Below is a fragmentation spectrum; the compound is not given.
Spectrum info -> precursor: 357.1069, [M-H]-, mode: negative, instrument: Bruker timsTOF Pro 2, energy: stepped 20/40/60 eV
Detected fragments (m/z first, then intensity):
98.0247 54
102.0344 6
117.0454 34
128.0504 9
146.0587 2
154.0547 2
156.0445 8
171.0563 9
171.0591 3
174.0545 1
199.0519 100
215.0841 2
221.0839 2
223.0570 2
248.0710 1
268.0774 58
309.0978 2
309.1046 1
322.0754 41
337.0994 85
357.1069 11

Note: [M-H]- assumed; M = 357.1069 + 1.0073 = 358.1142 Da.
102 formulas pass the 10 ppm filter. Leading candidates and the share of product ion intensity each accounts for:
C12H16F2N8OS +1.7 ppm, 100%
C11H15FN8O5 -2.1 ppm, 100%
C19H19FN2O2S -2.7 ppm, 100%
C19H16F2N2O3 +3.6 ppm, 100%
Both C19H16F2N2O3 and C11H15FN8O5 account for the product ions equally. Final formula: C19H16F2N2O3 (+3.6 ppm, RDBE 12).
Fragment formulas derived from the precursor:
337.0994 C19H14FN2O3-, loss of hydrogen fluoride (FH)
322.0754 C18H11FN2O3-, loss of CH4F
268.0774 C16H11FNO2-, loss of C3H4FNO
117.0454 C7H5N2-, loss of C12H10F2O3
98.0247 C4H4NO2-, loss of C15H11F2NO
Possible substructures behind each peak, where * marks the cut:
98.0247 *N1C(=O)CCC1=O
Annotation: CC(NC(=O)c1ccc(N2C(=O)CCC2=O)cc1)c1ccc(F)cc1F, C19H16F2N2O3
Isomeric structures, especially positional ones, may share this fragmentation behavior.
